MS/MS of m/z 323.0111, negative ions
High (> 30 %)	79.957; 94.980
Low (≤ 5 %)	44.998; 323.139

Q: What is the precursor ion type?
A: [M+HCOO]-
Q: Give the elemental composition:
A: C6H14O8S2
Q: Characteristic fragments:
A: 79.957 = SO3 radical anion
Q: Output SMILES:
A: CS(=O)(=O)OCC(O)C(O)COS(C)(=O)=O
Q: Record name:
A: Treosulfan
Q: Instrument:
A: Orbitrap ID-X, MSn scans merged into one pseudo-MS2
Q: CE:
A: stepped or merged NCE 15/20/40/60
